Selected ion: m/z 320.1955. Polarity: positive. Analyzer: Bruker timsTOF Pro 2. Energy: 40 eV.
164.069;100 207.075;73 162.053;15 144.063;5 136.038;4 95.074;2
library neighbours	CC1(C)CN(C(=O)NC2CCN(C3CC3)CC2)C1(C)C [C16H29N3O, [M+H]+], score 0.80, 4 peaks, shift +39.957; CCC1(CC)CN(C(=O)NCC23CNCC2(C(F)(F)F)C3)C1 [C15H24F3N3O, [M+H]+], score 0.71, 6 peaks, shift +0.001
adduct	[M+H]+
formula	C15H24F3N3O
smiles	C1N(C(=O)NCC23CNCC2(C(F)(F)F)C3)C(C)(C)C1(C)C
